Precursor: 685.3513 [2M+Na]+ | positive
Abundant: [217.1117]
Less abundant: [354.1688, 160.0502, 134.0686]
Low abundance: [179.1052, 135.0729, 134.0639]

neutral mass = 331.1808
formula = C17H22FN5O
smiles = Cc1cc(NC(=O)NC2CCCN(c3ccccc3F)C2)nn1C
instrument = Bruker timsTOF Pro 2
collision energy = 60 eV
ccs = 270.5
